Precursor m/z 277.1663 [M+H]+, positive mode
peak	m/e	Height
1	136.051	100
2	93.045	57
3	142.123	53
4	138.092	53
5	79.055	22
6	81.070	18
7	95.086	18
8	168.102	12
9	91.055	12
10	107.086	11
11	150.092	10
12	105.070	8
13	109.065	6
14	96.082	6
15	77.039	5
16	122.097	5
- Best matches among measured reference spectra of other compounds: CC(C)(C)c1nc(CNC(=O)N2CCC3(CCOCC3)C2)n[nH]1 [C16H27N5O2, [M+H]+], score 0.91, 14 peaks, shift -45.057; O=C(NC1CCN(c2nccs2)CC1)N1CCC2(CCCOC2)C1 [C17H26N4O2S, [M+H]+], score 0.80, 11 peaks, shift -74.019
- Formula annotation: C14H20N4O2
- Major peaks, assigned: 142.123 C8H16NO+, 136.051 C6H6N3O+, 93.045 C5H5N2+
- Anyone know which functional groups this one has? urea, pyrrolidine, pyrimidine
- SMILES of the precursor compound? O=C(NCc1ncccn1)N1CCC2(CCOCC2)C1
- MS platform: Bruker timsTOF Pro 2
- CE: 40 eV
- Collision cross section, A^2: 167.4
